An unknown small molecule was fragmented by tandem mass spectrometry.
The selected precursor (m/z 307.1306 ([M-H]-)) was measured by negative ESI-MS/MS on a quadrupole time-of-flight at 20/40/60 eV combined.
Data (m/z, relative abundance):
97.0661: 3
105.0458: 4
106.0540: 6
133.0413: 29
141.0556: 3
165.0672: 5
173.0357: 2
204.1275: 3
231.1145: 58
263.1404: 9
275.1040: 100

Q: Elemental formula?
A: C15H20N2O5
Q: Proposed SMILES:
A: COC(=O)Nc1ccc(NC(=O)CC(C)(C)CC(=O)O)cc1
